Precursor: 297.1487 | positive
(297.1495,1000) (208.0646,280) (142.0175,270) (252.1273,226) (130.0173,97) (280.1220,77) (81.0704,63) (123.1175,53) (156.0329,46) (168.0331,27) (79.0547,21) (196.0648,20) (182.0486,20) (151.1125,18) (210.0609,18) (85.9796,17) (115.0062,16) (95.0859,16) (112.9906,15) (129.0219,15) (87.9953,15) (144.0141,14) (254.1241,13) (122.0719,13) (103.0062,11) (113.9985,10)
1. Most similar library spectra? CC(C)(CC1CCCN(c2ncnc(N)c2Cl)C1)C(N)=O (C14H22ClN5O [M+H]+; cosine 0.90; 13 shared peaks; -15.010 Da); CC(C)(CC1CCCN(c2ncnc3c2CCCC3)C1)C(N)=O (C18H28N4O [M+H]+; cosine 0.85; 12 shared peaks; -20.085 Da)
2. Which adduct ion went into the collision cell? [M+H]+
3. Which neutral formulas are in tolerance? C14H21ClN4O (+3.5 ppm), C9H21FN6O2S (-5.6 ppm), C13H22F2O5 (-7.1 ppm); 29 CHNOPSFCl formulas within 10 ppm
4. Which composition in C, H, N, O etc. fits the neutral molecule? C14H21ClN4O
5. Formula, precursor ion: C14H22ClN4O+
6. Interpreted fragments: 280.1220 C14H19ClN3O+, 252.1273 C13H19ClN3+, 208.0646 C10H11ClN3+, 156.0329 C6H7ClN3+, 142.0175 C5H5ClN3+, 130.0173 C4H5ClN3+, 123.1175 C9H15+, 81.0704 C6H9+
7. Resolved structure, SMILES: CC(C)(CC1CCCN(c2ncncc2Cl)C1)C(N)=O
8. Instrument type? Bruker timsTOF Pro 2
9. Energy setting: stepped 20/40/60 eV
10. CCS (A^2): 166.5
